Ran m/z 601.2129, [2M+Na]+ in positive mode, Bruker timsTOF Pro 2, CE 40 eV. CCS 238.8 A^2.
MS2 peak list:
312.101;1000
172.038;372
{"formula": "C16H16FNO3", "rdbe": "9", "smiles": "Cc1cc(C)c(C(=O)OCCc2ccccc2F)c(=O)[nH]1", "name": "2-(2-fluorophenyl)ethyl 4,6-dimethyl-2-oxo-1,2-dihydropyridine-3-carboxylate"}
